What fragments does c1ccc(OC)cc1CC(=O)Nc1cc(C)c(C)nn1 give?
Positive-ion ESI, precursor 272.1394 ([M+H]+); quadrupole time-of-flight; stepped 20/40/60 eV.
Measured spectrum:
>30% | 124.087 272.140
5-30% | 91.055 121.065
<5% | 77.039 78.047 80.050 81.058 107.061 254.129
